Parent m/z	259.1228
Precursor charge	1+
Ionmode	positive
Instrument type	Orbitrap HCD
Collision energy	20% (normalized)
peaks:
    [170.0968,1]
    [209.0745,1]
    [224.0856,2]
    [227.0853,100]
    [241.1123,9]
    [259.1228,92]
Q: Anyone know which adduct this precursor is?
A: [M+H]+
Q: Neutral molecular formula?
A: C10H18N4O2S
Q: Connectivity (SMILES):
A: NNC(=O)CCCCC1SCC2NC(=O)NC21
Q: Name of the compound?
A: Biotin hydrazide
